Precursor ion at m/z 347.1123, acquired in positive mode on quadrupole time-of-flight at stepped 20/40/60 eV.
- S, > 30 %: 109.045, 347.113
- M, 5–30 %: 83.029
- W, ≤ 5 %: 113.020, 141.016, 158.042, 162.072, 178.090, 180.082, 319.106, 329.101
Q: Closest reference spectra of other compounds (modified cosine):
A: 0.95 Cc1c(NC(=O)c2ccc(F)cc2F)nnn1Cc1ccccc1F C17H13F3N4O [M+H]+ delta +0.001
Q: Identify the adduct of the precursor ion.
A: [M+H]+
Q: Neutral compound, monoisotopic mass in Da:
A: 346.1041
Q: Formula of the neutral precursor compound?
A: C17H13F3N4O
Q: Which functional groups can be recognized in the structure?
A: amide; benzene ring; aryl fluoride
Q: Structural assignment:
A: Cc1c(NC(=O)c2cc(F)cc(F)c2)nnn1Cc1ccccc1F
